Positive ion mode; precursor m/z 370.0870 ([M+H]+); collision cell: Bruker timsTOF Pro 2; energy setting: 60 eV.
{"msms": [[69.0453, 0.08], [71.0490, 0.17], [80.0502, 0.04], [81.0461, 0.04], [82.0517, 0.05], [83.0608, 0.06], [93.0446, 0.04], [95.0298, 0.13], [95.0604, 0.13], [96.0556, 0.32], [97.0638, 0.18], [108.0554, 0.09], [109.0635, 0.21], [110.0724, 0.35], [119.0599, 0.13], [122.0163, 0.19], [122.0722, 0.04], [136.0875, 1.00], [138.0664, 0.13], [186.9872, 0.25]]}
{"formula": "C15H16FN3O5S", "smiles": "Cc1c(NS(=O)(=O)c2cc(F)cc(C(=O)O)c2)cnn1C1CCOC1"}
